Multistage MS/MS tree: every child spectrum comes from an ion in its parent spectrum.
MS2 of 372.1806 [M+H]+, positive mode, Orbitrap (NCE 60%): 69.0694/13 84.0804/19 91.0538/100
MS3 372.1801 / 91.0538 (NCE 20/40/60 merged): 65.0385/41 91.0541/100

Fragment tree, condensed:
C21H26NO5+, minus C14H19NO5 gives C7H7+
Formula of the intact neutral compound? C21H25NO5. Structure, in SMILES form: O=C(NC(Cc1ccc(OC(C)(C)C)cc1)C(=O)O)OCc1ccccc1. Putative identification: Z-TYR(TBU)-OH.
